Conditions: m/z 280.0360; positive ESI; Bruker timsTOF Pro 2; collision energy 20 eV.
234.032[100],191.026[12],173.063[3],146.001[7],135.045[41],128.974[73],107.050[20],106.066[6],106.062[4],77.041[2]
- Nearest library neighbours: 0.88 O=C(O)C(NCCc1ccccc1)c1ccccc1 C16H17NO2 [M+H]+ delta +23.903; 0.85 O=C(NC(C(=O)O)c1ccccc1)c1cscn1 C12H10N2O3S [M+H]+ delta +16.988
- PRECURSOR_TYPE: [M+H]+
- Possible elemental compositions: C7H11ClN5O3P (-0.3 ppm), C13H10ClNO4 (-4.0 ppm), C11H9ClF3NO2 (+4.8 ppm), C13H8F2NO2P (+9.5 ppm); 44 CHNOPSFCl formulas within 10 ppm
- What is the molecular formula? C13H10ClNO4
- Predicted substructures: carboxylic acid, amide, benzene ring, furan, aryl chloride
- Enter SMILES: O=C(NC(C(=O)O)c1ccccc1)c1ccc(Cl)o1
